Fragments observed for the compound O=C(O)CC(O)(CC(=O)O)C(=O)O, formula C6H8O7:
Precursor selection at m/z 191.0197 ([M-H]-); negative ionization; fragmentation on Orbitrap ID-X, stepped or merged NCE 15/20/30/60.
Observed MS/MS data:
57.034 (8, C3H5O-), 85.029 (30, C4H5O2-), 87.008 (48, C3H3O3-), 111.008 (100, C5H3O3-), 129.019 (8, C5H5O4-), 191.019 (15, C6H7O7-)
